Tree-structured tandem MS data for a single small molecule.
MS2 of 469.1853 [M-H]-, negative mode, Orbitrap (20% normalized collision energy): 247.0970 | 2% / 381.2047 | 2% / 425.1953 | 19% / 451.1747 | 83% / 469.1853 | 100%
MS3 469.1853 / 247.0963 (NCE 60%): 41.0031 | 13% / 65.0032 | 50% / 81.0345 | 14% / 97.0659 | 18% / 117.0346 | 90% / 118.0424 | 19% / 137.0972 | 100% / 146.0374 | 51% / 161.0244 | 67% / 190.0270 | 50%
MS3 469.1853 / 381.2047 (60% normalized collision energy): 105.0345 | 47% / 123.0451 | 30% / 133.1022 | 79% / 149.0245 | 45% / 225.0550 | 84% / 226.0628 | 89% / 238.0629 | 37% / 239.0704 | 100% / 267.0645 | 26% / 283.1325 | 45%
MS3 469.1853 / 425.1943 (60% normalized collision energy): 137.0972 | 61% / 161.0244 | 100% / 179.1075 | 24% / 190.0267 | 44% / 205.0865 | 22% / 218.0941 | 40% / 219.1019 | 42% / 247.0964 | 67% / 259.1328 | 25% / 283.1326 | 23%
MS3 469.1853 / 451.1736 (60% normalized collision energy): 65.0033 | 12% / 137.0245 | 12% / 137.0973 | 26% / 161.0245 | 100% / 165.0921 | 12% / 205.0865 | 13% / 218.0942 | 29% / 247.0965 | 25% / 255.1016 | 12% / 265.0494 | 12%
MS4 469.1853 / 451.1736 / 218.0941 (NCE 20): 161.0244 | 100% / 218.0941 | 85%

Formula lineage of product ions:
C26H29O8-, minus C12H14O4 gives C14H15O4-
C26H29O8-, minus C2O4 gives C24H29O4-
C26H29O8-, minus CO2 gives C25H29O6-
C26H29O8-, minus H2O gives C26H27O7-, minus C13H13O4 gives C13H14O3-
1. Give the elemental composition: C26H30O8
2. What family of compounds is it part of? Phenylpropanoids and polyketides / Isocoumarins and derivatives
3. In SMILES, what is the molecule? CCCCCc1cc2cc(O)cc(Oc3c(O)cc(O)c(C(=O)O)c3CCCCC)c2c(=O)o1
